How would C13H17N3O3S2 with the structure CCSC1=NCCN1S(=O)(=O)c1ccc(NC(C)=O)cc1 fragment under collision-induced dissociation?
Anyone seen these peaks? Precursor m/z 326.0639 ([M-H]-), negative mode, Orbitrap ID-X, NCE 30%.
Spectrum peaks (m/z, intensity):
79.957 (46), 94.029 (54), 122.024 (137), 133.052 (547), 149.047 (999), 197.014 (295), 198.021 (58), 326.061 (56)
